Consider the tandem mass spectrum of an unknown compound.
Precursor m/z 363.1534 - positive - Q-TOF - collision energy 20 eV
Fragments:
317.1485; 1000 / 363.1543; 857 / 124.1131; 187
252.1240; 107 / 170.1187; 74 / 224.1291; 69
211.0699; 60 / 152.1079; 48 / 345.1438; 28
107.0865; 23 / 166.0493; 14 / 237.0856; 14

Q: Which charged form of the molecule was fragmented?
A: [M+H]+
Q: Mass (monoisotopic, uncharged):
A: 362.1453
Q: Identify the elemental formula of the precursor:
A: C16H22F3N2O4+
Q: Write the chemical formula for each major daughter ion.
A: 317.1485 C15H20F3N2O2+; 252.1240 C13H18NO4+; 124.1131 C8H14N+
Q: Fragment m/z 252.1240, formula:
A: C13H18NO4+
Q: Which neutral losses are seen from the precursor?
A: CH2O2 (formic acid (or H2O + CO)) to 317.1485
Q: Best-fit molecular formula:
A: C16H21F3N2O4
Q: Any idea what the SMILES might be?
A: O=C(O)C1CC2CCCCC2N1C(=O)C1CC(=O)N(CC(F)(F)F)C1
